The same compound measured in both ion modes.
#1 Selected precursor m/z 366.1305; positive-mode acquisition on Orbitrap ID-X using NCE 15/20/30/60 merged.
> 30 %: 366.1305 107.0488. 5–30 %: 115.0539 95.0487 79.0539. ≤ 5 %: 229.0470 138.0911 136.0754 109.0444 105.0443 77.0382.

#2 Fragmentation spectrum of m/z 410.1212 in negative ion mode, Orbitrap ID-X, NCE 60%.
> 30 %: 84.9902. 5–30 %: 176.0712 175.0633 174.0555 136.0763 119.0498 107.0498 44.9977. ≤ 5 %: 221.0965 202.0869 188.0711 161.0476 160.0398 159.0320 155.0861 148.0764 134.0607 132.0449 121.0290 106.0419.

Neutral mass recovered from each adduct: 365.1232 from 366.1305 as [M+H]+, 365.1230 from 410.1212 as [M+HCOO]-.
1. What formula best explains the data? C19H18F3NO3
2. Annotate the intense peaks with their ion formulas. from the [M+HCOO]- precursor, 175.0633 C10H9NO2-, 174.0555 C10H8NO2-, 136.0763 C8H10NO-, 107.0498 C7H7O-, 84.9902 CF3O-
3. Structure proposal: FC(F)(F)Oc1ccccc1C1CC1C(=O)N(C)Cc1cccc(O)c1
